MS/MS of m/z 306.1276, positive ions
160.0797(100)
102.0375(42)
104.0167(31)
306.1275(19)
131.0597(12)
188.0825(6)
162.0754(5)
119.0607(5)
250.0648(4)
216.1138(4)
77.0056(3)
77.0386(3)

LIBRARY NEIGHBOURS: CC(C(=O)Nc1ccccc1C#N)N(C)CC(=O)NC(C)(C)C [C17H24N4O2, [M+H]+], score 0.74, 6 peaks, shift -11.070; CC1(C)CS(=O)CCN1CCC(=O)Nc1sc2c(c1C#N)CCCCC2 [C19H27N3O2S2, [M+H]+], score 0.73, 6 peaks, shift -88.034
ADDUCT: [M+H]+
CANDIDATE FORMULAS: C15H19N3O2S (+1.7 ppm), C9H21F2N3O4S (-5.8 ppm), C9H22Cl2FN5O (+5.8 ppm); 39 CHNOPSFCl formulas within 10 ppm
FORMULA: C15H19N3O2S
FRAGMENTS: 188.0825 C10H10N3O+, 160.0797 C7H14NOS+, 131.0597 C8H7N2+, 104.0167 C3H6NOS+, 102.0375 C4H8NS+
SMILES: CC1(C)CS(=O)CCN1Cc1nc(-c2ccccc2)no1
INSTRUMENT: Bruker timsTOF Pro 2
COLLISION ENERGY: 20/40/60 eV combined
CCS: 167.0
